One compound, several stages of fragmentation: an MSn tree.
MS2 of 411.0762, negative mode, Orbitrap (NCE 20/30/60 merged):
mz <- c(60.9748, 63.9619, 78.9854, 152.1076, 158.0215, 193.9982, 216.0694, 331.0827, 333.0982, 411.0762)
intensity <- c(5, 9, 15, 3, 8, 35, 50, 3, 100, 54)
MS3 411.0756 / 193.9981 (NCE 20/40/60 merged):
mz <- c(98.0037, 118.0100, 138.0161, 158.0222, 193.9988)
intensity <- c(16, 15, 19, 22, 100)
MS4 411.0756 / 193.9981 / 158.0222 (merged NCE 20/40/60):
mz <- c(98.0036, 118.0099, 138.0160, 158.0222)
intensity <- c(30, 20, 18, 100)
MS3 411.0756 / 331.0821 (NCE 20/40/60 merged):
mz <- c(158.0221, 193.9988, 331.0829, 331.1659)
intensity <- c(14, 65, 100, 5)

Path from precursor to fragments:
C16H19ClF3N2O3S-, minus C9H15NO3S gives C7H4ClF3N-, minus ClH gives C7H3F3N-
C16H19ClF3N2O3S-, minus CH4O2S gives C15H15ClF3N2O-
1. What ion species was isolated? [M-H]-
2. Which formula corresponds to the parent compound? C16H20ClF3N2O3S
3. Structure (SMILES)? CS(=O)(=O)N(CC(=O)Nc1cc(C(F)(F)F)ccc1Cl)C1CCCCC1
